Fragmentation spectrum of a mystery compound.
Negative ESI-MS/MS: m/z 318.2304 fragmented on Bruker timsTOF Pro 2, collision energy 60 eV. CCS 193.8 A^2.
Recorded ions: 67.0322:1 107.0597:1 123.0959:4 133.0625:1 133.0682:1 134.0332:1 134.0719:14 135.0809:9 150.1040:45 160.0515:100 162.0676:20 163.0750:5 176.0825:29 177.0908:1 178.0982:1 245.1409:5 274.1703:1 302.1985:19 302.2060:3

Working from [M-H]-: M = 318.2304 + 1.0073 = 319.2377 Da.
Mass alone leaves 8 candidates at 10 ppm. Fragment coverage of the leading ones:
C17H29N5O +1.5 ppm, 95%
C17H37NS2 +2.9 ppm, 9%
C15H34N3O2P -3.7 ppm, 10%
C16H34ClN3O -4.3 ppm, 10%
C17H34FNOS +9.9 ppm, 18%
Discriminating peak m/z 160.0515: C17H29N5O explains as C8H6N3O-; C17H34FNOS has no candidate.
C17H29N5O explains the most fragment signal, so it is taken as the formula (+1.5 ppm, 6 rings plus double bonds).
Fragment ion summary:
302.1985 C16H24N5O-, loss of CH4
176.0825 C9H10N3O-, loss of C8H18N2
162.0676 C8H8N3O-, loss of C9H20N2
160.0515 C8H6N3O-, loss of C9H22N2
150.1040 C8H12N3-, loss of C9H16N2O
Substructures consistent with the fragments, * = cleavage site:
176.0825 *C(=O)Nc1cnc(C(C)(C)C)nc1
150.1040 *Nc1cnc(C(C)(C)C)nc1
Taken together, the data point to N-(2-tert-butylpyrimidin-5-yl)-3-(diethylamino)pyrrolidine-1-carboxamide (C17H29N5O; CCN(CC)C1CCN(C(=O)Nc2cnc(C(C)(C)C)nc2)C1).
